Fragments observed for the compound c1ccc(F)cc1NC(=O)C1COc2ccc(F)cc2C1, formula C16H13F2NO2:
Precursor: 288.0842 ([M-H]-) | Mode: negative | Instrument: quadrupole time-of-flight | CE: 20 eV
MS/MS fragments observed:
137.041:8 165.036:100 288.084:6
